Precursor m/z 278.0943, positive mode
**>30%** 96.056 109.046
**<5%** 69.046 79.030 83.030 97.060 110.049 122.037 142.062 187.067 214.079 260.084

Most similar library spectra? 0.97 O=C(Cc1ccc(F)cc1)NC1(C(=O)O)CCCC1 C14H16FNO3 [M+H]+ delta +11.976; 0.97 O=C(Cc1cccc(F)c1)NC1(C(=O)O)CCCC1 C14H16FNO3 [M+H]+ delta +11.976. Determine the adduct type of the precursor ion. [M+H]+. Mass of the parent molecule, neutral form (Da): 277.0863. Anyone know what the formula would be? C13H12FN3O3. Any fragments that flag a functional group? 109.046 = fluorobenzyl. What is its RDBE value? 9. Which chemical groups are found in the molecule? carboxylic acid, amide, benzene ring, pyrazole, aryl fluoride. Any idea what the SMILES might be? O=C(O)Cn1ccc(NC(=O)Cc2cccc(F)c2)n1. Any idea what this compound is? 2-{3-[2-(3-fluorophenyl)acetamido]-1H-pyrazol-1-yl}acetic acid. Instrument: Bruker timsTOF Pro 2. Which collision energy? 40 eV. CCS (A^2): 164.4.
